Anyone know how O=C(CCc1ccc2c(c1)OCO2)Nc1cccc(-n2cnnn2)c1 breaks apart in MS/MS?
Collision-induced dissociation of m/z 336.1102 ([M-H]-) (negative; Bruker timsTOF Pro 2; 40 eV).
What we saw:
m/z 90.0357; rel_int 117
m/z 104.0385; rel_int 93
m/z 117.0452; rel_int 30
m/z 119.0503; rel_int 57
m/z 131.0492; rel_int 604
m/z 132.0567; rel_int 999
m/z 147.0452; rel_int 22
m/z 158.0360; rel_int 184
m/z 172.0514; rel_int 112
m/z 221.0725; rel_int 24
CCS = 184.3
